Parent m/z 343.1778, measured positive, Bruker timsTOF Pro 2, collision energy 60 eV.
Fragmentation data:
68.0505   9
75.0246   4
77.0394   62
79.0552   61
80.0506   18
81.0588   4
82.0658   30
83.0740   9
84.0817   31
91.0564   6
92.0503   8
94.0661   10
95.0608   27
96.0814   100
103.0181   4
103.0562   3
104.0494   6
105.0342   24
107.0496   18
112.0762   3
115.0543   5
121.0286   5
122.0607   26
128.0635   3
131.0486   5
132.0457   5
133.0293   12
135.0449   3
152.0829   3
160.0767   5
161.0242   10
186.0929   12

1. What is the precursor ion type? [M+H]+
2. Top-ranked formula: C18H22N4O3
3. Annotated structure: Cc1cnn(C2CCCN(C(=O)COc3cccc(C(N)=O)c3)C2)c1
4. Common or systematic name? 3-{2-[3-(4-methyl-1H-pyrazol-1-yl)piperidin-1-yl]-2-oxoethoxy}benzamide
